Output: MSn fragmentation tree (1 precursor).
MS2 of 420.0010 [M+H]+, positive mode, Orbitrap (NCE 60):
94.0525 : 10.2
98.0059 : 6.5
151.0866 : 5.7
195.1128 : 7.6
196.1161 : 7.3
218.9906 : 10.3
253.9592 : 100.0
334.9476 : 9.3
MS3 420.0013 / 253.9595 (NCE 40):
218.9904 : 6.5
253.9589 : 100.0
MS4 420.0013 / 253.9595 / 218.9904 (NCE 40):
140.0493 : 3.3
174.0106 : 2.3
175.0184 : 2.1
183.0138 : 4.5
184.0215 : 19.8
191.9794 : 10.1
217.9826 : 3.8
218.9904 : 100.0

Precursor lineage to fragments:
C15H16Cl2N3O3S2+, minus C4H10N2O3S gives C11H6Cl2NS+, minus Cl gives C11H6ClNS+
{"formula": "C15H15Cl2N3O3S2", "class": "Thioethers / Aryl thioethers", "smiles": "O=S(=O)(NC(=O)NCCC)c1cnccc1Sc1ccc(Cl)c(Cl)c1"}
